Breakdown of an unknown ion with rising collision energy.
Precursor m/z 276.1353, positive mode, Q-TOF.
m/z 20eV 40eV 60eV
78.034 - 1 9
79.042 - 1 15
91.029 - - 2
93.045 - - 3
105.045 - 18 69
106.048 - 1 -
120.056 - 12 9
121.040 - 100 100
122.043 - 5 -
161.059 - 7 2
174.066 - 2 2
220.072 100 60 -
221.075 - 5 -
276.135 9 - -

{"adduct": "[M+H]+", "fragments": "220.072 C10H10N3O3+, 120.056 C6H6N3+, 79.042 C5H5N+", "formula": "C14H17N3O3", "smiles": "CC(C)(C)OC(=O)CCc1nc(-c2cccnc2)no1"}
